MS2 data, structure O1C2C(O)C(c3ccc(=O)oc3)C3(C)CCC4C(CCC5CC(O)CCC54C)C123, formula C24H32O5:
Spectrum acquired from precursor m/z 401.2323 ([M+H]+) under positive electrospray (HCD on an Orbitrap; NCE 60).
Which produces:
strong (>30%): 105.070 [C8H9+] 107.085 [C8H11+] 93.069 [C7H9+] 79.054 [C6H7+] 81.069 [C6H9+] 119.085 [C9H11+] 91.054 [C7H7+] 95.085 [C7H11+] 121.028 [C7H5O2+] 131.085 [C10H11+] 145.101 [C11H13+] 67.054 [C5H7+] 143.085 [C11H11+]
medium (5-30%): 147.116 [C11H15+] 121.101 [C9H13+] 157.101 [C12H13+] 129.069 [C10H9+] 117.069 [C9H9+] 55.054 [C4H7+] 159.116 [C12H15+]
